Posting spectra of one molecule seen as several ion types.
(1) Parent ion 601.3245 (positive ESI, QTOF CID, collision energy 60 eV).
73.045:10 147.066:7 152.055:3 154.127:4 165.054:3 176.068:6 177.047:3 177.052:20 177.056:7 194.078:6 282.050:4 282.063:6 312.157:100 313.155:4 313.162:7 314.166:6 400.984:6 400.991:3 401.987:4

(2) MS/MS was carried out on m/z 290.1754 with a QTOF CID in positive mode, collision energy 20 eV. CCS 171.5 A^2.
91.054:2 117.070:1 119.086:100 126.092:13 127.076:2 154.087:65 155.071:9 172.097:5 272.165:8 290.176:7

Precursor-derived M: 289.1676 from 601.3245 as [2M+Na]+; 289.1681 from 290.1754 as [M+H]+.
1. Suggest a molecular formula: C17H23NO3
2. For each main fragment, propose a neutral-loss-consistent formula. from the [M+H]+ precursor, 272.165 C17H22NO2+; 155.071 C8H11O3+; 154.087 C8H12NO2+; 126.092 C7H12NO+; 119.086 C9H11+
3. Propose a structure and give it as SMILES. Cc1ccccc1C(C)NC(=O)C1CCCC(C(=O)O)C1
